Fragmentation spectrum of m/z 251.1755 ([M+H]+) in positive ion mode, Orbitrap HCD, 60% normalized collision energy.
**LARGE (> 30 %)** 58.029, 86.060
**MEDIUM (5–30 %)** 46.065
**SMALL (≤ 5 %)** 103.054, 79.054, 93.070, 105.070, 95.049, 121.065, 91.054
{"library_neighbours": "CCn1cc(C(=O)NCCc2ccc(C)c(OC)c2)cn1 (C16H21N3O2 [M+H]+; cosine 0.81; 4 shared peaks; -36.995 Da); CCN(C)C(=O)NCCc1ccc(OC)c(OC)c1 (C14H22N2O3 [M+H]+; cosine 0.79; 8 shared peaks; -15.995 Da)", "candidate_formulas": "C14H22N2O2 (+0.4 ppm), C7H22N8S (-2.4 ppm), C9H23ClN6 (+3.8 ppm), C11H23FN2O3 (-4.2 ppm)", "formula": "C14H22N2O2", "fragments": "86.060 C4H8NO+; 58.029 C2H4NO+; 46.065 C2H8N+", "class": "Phenoxy compounds", "smiles": "C(C)(c1cccc(OC(=O)N(C)CC)c1)N(C)C", "name": "rivastigmine"}
